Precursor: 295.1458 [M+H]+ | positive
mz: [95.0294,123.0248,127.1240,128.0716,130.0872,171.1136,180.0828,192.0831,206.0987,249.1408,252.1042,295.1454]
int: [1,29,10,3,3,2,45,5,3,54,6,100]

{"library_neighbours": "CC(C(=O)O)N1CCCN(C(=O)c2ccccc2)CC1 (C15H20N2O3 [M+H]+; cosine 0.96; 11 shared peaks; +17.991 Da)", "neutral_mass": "294.1380", "candidate_formulas": "C15H19FN2O3 (+1.9 ppm), C14H24ClFO3 (-4.3 ppm), C8H16F2N8O2 (+7.1 ppm), C23H18 (-7.9 ppm); 25 CHNOPSFCl formulas within 10 ppm", "formula": "C15H19FN2O3", "smiles": "CC(C(=O)O)N1CCCN(C(=O)c2ccc(F)cc2)CC1", "name": "2-[4-(4-fluorobenzoyl)-1,4-diazepan-1-yl]propanoic acid", "instrument": "Bruker timsTOF Pro 2", "collision_energy": "20 eV", "ccs": "164.7"}
